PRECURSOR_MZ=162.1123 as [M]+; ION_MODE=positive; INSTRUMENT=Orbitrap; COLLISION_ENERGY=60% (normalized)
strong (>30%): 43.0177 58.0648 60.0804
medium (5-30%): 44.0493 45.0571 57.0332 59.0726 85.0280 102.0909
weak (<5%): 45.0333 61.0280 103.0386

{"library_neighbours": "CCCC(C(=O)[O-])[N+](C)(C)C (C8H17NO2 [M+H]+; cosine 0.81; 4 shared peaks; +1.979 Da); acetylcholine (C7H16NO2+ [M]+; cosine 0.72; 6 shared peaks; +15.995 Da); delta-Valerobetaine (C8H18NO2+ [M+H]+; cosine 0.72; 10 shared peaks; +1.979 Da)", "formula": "C7H16NO3+", "fragments": "60.0804 C3H10N+, 59.0726 C3H9N+, 58.0648 C3H8N+, 57.0332 C3H5O+, 43.0177 C2H3O+", "np_class": "Fatty acids / Fatty esters / Fatty acyl carnitines", "smiles": "C[N+](C)(C)CC(O)CC(=O)O", "name": "L-carnitine", "reported_from": "Homo sapiens, Caenorhabditis elegans"}
